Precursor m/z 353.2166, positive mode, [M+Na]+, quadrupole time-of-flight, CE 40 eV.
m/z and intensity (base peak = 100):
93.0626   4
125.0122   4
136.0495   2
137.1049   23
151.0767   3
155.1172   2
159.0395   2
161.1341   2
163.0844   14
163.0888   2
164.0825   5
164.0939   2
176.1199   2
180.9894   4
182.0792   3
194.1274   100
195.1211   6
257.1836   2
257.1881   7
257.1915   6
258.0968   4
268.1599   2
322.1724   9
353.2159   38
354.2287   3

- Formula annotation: C15H30N4O4
- Resolved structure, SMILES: CNC(=O)NCC1CCCCN1C(=O)NC(CCOC)COC
